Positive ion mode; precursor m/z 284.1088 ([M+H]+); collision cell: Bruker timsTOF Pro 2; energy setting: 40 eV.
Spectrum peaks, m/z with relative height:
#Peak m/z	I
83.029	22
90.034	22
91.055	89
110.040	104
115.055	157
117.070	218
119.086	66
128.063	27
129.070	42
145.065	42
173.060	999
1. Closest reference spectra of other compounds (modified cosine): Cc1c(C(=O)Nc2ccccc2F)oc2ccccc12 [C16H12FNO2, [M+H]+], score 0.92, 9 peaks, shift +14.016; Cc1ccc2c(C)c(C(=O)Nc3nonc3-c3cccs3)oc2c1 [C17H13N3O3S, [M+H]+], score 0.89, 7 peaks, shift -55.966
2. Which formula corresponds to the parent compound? C17H14FNO2
3. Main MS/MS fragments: 173.060 C11H9O2+; 117.070 C9H9+; 115.055 C9H7+
4. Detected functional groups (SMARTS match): amide; benzene ring; furan; aryl fluoride
5. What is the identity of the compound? N-(2-fluorophenyl)-3,5-dimethyl-1-benzofuran-2-carboxamide
6. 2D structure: Cc1ccc2oc(C(=O)Nc3ccccc3F)c(C)c2c1
